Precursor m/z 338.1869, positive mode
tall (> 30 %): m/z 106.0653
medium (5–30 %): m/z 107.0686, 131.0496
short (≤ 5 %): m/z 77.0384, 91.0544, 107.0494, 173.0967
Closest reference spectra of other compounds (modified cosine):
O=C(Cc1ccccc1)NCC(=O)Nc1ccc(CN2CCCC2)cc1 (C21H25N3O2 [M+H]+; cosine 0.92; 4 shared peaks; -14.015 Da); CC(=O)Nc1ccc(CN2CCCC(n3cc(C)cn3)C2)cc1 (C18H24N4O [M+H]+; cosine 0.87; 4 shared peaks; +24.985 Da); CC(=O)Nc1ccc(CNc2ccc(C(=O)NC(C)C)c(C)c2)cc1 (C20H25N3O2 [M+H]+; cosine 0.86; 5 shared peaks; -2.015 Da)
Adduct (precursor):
[M+H]+
Which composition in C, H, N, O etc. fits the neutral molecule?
C20H23N3O2
Identify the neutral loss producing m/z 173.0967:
C8H11N3O
Report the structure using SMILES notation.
O=C(NCCc1ccncc1)NC1CC2(CCC2)Oc2ccccc21
Instrument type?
Bruker timsTOF Pro 2
Which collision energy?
40 eV
Collision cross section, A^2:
176.0
